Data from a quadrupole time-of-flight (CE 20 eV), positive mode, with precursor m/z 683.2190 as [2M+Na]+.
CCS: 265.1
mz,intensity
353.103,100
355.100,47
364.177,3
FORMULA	C18H19ClN2O2
